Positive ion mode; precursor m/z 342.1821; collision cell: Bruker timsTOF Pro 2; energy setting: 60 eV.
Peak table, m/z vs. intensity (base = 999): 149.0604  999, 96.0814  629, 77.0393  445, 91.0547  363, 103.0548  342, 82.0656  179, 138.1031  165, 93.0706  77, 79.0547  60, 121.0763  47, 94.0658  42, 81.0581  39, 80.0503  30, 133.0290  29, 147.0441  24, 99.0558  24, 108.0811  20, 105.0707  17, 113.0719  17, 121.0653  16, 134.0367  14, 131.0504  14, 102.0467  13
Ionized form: [M+H]+. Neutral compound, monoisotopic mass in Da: 341.1739. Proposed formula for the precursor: C19H24N3O3+. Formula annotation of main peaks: 149.0604 C9H9O2+; 103.0548 C8H7+; 96.0814 C6H10N+; 91.0547 C7H7+; 77.0393 C6H5+. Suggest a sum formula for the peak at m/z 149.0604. C9H9O2+. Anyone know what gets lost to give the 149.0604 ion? C10H15N3O. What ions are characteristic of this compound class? 91.0547 = benzyl/tropylium; 77.0393 = phenyl. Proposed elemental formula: C19H23N3O3. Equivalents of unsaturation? 10. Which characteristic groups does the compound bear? amide; phenol; benzene ring; pyrrolidine. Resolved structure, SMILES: CCc1nnc(C23CCC2CCN3C(=O)c2cccc(CC)c2O)o1.
